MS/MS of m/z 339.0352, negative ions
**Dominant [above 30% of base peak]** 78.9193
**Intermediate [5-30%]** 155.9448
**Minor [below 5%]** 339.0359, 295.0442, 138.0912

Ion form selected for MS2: [M-H]-
Give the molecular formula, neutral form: C14H17BrN2O3
Diagnostic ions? 78.9193 = bromide
Compound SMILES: O=C(O)CCC1CCCCN1C(=O)c1cncc(Br)c1
MS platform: Bruker timsTOF Pro 2
Collision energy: 40 eV
CCS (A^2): 170.1
